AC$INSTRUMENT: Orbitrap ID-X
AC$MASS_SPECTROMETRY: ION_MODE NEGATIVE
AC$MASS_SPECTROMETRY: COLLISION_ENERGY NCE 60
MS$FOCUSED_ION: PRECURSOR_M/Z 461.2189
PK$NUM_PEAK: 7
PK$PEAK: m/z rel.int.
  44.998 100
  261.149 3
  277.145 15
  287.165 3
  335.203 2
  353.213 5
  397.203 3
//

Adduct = [M+HCOO]-
Formula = C24H32O6
Precursor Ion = C25H33O8-
Rdbe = 9
Smiles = C12(C)C(O)C(=O)C3C(CCC4CC(O)CCC43C)C1(O)CCC2c1ccc(=O)oc1
Reported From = Bufo gargarizans, Bufo bufo
